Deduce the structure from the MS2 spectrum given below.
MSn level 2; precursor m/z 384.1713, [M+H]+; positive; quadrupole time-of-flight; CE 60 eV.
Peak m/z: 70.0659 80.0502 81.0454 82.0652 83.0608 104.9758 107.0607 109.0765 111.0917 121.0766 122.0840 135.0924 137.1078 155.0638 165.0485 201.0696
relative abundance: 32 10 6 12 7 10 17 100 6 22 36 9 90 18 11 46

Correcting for [M+H]+, the parent compound comes out at 384.1713 - 1.0073 = 383.1640 Da.
Formula: C16H25N5O4S, +3.4 ppm, RDBE 7 (one of 82 candidates at 10 ppm).
Fragment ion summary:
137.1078 C8H13N2+, loss of C8H13N3O4S
122.0840 C7H10N2+, loss of C9H16N3O4S
121.0766 C7H9N2+, loss of C9H17N3O4S
109.0765 C6H9N2+, loss of C10H17N3O4S
70.0659 C4H8N+, loss of C12H18N4O4S; pyrrolinium (proline/pyrrolidine immonium)
Which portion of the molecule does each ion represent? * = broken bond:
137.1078 *c1c(CC)nn(C)c1CC
Correct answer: c1(S(=O)(=O)N2CC(O)CC2c2nc(CC)no2)c(CC)nn(C)c1CC with formula C16H25N5O4S
